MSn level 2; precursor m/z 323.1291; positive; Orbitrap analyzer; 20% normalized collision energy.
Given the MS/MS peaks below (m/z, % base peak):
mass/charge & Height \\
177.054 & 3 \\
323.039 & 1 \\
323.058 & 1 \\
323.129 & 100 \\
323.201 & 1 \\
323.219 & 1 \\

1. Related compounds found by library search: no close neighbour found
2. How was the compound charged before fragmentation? [M+H]+
3. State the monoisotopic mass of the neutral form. 322.1218
4. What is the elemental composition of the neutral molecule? C21H14N4
